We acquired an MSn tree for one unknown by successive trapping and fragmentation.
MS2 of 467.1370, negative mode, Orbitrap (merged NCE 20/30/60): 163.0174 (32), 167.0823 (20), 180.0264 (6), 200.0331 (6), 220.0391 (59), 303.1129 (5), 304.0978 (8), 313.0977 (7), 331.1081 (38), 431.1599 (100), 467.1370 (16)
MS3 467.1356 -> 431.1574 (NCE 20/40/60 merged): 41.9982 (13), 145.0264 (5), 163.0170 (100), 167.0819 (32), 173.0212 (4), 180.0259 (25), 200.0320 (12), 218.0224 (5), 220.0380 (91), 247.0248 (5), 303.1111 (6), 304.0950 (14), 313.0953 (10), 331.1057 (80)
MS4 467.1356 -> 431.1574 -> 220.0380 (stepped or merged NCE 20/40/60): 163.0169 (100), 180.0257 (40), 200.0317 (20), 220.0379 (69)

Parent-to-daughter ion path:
C20H24ClF4N2O4- -(ClH)-> C20H23F4N2O4- -(C8H18FNO4)-> C12H5F3N-
1. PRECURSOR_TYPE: [M+Cl]-
2. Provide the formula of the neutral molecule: C20H24F4N2O4
3. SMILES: CC(C)(C)OC(=O)N1CCC(C(=O)NCC(=O)c2ccc(F)c(C(F)(F)F)c2)CC1
